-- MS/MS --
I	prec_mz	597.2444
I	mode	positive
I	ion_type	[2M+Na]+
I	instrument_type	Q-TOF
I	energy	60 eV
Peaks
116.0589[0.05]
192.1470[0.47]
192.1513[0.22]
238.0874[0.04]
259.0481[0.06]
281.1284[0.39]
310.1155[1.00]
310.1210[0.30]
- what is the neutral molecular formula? C15H17N3O3
- Functional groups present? amide, methoxy, benzene ring, indole, pyrrolidine
- What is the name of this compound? (2S,4S)-1-(1H-indole-6-carbonyl)-4-methoxypyrrolidine-2-carboxamide
- Output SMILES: COC1CC(C(N)=O)N(C(=O)c2ccc3cc[nH]c3c2)C1
